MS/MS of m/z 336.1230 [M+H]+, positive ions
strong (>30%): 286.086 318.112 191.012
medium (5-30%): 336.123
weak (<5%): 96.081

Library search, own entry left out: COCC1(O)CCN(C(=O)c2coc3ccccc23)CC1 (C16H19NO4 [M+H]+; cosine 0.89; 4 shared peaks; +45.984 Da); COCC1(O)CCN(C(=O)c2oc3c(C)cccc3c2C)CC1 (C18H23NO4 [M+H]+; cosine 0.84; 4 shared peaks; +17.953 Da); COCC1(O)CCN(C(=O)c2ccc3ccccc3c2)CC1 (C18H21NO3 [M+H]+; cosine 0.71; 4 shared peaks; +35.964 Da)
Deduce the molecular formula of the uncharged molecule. C15H17F4NO3
State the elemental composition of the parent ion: C15H18F4NO3+
Annotate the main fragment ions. 318.112 C15H16F4NO2+, 286.086 C14H12F4NO+, 191.012 C8H3F4O+
Substructure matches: amide, alcohol, methoxy, benzene ring, piperidine, trifluoromethyl, aryl fluoride
SMILES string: COCC1(O)CCN(C(=O)c2cc(C(F)(F)F)ccc2F)CC1
MS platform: Bruker timsTOF Pro 2
Which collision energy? 20 eV
